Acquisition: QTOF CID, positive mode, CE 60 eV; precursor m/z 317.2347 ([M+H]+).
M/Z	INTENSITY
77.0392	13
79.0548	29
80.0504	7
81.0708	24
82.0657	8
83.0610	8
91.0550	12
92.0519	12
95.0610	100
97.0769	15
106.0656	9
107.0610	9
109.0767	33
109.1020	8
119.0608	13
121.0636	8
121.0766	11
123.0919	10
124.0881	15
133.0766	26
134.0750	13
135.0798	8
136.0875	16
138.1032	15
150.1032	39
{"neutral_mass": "316.2263", "precursor_ion": "C18H29N4O+", "formula": "C18H28N4O", "rdbe": "7", "groups": "lactam, secondary amine, pyrazole", "smiles": "CN1C(=O)CCC(NC2CCC3(CC2)CC3)C1c1ccnn1C", "name": "(5R,6R)-1-methyl-6-(1-methyl-1H-pyrazol-5-yl)-5-({spiro[2.5]octan-6-yl}amino)piperidin-2-one"}
